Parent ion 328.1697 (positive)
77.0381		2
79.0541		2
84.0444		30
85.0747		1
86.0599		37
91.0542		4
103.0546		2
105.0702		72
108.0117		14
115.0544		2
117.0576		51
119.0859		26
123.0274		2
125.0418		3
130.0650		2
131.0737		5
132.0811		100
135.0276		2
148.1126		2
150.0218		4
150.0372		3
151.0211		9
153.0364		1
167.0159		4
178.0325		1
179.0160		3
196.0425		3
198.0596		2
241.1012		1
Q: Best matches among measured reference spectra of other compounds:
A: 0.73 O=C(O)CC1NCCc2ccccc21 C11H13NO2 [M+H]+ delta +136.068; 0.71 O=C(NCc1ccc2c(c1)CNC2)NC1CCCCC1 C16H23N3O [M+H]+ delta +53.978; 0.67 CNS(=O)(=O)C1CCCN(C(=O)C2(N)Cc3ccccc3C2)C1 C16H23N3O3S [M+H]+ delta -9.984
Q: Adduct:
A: [M+H]+
Q: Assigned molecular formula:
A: C15H25N3O3S
Q: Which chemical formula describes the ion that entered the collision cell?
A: C15H26N3O3S+
Q: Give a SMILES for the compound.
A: Cc1ccc(C(CNS(=O)(=O)N2CCOCC2)N(C)C)cc1
Q: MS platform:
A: Bruker timsTOF Pro 2
Q: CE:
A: 40 eV
Q: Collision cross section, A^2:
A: 177.1
